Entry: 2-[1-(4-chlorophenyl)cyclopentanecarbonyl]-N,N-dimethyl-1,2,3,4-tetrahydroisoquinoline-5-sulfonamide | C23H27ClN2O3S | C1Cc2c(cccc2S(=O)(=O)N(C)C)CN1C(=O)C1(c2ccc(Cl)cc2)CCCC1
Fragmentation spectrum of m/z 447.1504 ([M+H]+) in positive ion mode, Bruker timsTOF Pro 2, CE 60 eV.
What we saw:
103.0553 18 C8H7+
115.0552 6 C9H7+
117.0709 11 C9H9+
125.0163 100
130.0669 6
178.0789 12
179.0663 21
192.0944 16
Collision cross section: 200.3
